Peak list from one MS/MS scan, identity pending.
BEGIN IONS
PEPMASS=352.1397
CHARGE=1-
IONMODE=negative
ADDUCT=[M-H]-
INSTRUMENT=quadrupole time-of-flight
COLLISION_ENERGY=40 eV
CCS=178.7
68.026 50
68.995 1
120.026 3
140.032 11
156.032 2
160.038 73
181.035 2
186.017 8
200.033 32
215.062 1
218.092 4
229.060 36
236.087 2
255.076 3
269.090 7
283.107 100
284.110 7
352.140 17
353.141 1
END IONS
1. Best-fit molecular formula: C16H18F3N5O
2. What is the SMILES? O=C(CN1CCCC(n2ccnn2)C1)Nc1ccccc1C(F)(F)F
